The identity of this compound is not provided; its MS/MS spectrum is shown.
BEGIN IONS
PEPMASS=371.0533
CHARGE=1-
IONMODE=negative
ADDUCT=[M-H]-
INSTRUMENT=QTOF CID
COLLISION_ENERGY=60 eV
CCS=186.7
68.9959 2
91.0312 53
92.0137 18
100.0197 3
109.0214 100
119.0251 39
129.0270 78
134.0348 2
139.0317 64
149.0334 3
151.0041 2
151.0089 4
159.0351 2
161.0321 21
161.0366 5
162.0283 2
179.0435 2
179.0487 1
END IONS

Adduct [M-H]- -> M = 371.0533 + 1.0073 = 372.0606 Da
10 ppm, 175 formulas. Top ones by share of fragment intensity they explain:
C10H9F5N6O4 +0.1 ppm, 100%
C8H12ClF3N10S -0.5 ppm, 100%
C12H15F3N2O6S +0.8 ppm, 100%
C15H12ClF3N4O2 +1.3 ppm, 100%
C15H12ClF3N4O2 or C10H9F5N6O4? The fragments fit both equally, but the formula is C15H12ClF3N4O2 (+1.3 ppm, RDBE 10).
Candidate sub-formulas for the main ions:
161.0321 C6H4F3N2-, loss of C9H7ClN2O2
149.0334 C5H4F3N2-, loss of C10H7ClN2O2
129.0270 C5H3F2N2-, loss of C10H8ClFN2O2
92.0137 C5H2NO-, loss of C10H9ClF3N3O
Result: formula C15H12ClF3N4O2, SMILES c1c(CCO)c(C(F)(F)F)nn1Cc1nnc(-c2cccc(Cl)c2)o1
